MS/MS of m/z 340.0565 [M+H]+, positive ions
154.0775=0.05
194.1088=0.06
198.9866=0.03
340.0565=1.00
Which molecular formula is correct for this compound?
C13H15BrFN5
Write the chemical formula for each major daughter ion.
194.1088 C10H13FN3+, 154.0775 C7H9FN3+
Predicted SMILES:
n1cnc(CC)c(F)c1N1CC(Cn2cc(Br)cn2)C1
MS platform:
Orbitrap ID-X
Energy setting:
NCE 20%
